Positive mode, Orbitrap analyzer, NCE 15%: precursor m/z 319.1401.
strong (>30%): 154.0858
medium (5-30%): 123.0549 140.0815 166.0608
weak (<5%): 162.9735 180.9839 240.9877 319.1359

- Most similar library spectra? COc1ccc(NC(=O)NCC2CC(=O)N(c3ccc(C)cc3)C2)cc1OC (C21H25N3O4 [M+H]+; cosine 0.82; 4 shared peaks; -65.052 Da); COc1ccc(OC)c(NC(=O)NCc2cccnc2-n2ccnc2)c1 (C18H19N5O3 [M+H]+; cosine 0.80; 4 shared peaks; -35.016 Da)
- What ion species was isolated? [M+H]+
- Theoretical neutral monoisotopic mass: 318.1328
- what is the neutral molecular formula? C15H18N4O4
- Functional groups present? methoxy, urea, benzene ring
- Proposed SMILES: COc1ccc(NC(=O)NCCn2ncccc2=O)c(OC)c1
